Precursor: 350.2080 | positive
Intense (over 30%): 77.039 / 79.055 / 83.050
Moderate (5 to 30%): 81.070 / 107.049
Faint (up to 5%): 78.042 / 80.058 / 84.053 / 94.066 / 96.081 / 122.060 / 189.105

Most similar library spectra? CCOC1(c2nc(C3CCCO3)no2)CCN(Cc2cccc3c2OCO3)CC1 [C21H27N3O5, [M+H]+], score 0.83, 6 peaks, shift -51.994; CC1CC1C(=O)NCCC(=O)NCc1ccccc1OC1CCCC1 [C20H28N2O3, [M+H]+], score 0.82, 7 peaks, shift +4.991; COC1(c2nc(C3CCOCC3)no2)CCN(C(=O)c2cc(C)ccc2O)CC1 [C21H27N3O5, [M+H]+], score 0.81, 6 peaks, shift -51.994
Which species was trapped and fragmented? [M+H]+
Computed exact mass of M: 349.2002
Based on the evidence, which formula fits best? C18H27N3O4
Exercise: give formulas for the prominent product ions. 107.049 C7H7O+; 83.050 C5H7O+; 81.070 C6H9+; 79.055 C6H7+; 77.039 C6H5+
SMILES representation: C1CC(CC(=O)NCC2CC(c3nc(C4CC4)no3)CC2O)CCO1
Instrument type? Bruker timsTOF Pro 2
Energy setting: 60 eV
CCS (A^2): 183.9
